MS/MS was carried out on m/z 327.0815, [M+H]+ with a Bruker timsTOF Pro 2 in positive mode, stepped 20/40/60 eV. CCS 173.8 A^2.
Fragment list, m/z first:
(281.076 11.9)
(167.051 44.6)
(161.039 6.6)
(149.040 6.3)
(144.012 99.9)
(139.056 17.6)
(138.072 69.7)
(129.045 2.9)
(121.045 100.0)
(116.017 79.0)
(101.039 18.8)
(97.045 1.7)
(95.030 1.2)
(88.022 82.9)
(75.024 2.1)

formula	C14H15FN2O4S
groups	carboxylic acid; amide; lactam; thioether; benzene ring; aryl fluoride
smiles	CC(NC(=O)CN1CSCC1=O)(C(=O)O)c1ccc(F)cc1
